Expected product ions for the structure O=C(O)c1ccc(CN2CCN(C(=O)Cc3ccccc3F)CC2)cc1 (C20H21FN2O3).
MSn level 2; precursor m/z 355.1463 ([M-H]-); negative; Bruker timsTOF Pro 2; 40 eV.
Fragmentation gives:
311.160 (69, C19H20FN2O-), 292.164 (32, C19H20N2O-), 291.151 (162), 221.096 (45), 206.097 (36), 184.076 (59), 172.081 (48), 172.075 (36), 170.060 (74), 158.064 (68), 158.059 (115), 144.043 (74), 143.049 (30), 135.026 (999, C8H4FO-), 132.045 (150, C8H6NO-), 131.039 (89), 118.065 (63), 117.035 (36), 116.052 (45), 109.046 (394, C7H6F-)
CCS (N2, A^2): 181.1
